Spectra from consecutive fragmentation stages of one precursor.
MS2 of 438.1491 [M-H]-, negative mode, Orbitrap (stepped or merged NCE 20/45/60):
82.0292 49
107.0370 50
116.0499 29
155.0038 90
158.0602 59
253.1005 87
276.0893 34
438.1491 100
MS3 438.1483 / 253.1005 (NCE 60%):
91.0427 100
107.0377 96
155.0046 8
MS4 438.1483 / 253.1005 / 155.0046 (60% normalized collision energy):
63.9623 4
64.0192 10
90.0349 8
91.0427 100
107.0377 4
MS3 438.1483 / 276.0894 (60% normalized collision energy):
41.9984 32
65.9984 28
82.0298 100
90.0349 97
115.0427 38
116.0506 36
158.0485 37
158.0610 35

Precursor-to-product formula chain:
C23H24N3O4S-, minus C11H7NO2 gives C12H17N2O2S-, minus C6H12N gives C6H5NO2S-
C23H24N3O4S-, minus C6H12NO2S gives C17H12N2O2-
1. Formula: C23H25N3O4S
2. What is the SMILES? Cc1onc(-c2ccccc2)c1C(=O)Nc1ccc(S(=O)(=O)N2CCC(C)CC2)cc1
